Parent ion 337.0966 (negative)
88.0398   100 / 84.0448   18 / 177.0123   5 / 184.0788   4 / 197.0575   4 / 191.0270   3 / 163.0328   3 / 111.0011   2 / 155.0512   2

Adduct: [M-H]-
Formula: C16H19ClN2O4
Smiles: CN(CC(=O)O)C(=O)C1CCC(=O)N(C)C1c1cccc(Cl)c1
Name: 2-{1-[2-(3-chlorophenyl)-1-methyl-6-oxopiperidin-3-yl]-N-methylformamido}acetic acid
Instrument: Bruker timsTOF Pro 2
Collision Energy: 60 eV
Ccs: 179.3
